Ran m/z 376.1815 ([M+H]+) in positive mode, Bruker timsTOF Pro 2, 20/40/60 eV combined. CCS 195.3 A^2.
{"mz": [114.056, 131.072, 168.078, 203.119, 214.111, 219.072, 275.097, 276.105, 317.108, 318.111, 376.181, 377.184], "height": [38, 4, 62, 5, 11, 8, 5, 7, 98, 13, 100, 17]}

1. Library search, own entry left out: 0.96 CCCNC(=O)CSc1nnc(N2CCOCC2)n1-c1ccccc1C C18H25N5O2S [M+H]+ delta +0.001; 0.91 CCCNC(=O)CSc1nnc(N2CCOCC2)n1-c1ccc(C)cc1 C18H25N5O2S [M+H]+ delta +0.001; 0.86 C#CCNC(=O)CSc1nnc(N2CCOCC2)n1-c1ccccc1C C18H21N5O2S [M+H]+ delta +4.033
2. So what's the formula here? C18H25N5O2S
3. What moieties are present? amide, thioether, benzene ring, morpholine
4. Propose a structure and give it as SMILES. Cc1ccccc1-n1c(SCC(=O)NC(C)C)nnc1N1CCOCC1
5. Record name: 2-{[4-(2-methylphenyl)-5-(morpholin-4-yl)-4H-1,2,4-triazol-3-yl]sulfanyl}-N-(propan-2-yl)acetamide
